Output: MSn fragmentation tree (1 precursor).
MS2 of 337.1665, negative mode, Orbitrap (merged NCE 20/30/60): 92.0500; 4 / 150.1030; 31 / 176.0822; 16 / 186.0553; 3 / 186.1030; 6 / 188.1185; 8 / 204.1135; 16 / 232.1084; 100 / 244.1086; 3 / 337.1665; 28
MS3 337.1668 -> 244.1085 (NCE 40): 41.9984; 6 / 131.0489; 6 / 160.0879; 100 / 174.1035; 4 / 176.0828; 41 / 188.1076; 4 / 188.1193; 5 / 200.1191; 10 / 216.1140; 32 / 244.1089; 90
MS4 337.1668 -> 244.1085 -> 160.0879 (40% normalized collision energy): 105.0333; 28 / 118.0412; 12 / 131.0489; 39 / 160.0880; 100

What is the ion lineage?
C19H21N4O2- -(C6H7N)-> C13H14N3O2- -(C4H4O2)-> C9H10N3-
Adduct	[M-H]-
Formula	C19H22N4O2
Smiles	O=C(Nc1cc(C2CCCC2)[nH]n1)C1CC(=O)N(c2ccccc2)C1
